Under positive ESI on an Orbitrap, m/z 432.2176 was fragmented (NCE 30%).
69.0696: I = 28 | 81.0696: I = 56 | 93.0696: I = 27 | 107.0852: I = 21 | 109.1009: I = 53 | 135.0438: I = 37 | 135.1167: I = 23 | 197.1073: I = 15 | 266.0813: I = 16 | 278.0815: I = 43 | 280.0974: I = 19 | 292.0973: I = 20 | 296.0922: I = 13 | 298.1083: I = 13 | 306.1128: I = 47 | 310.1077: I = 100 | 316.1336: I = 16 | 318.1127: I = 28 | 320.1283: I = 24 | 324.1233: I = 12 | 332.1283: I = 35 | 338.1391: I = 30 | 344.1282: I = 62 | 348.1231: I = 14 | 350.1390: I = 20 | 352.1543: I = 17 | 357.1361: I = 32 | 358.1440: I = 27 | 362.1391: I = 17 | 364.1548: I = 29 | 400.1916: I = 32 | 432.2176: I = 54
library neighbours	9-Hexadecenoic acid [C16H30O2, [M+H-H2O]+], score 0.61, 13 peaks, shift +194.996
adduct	[M+H-H2O]+
formula	C27H31NO5
fragments	344.1282 C22H18NO3+; 310.1077 C18H16NO4+; 81.0696 C6H9+
class	Quinolines and derivatives / Phenylquinolines
smiles	COc1ccc(C2(O)c3c(ccc4c3OC(C)(CCC=C(C)C)C=C4)NC(=O)C2OC)cc1
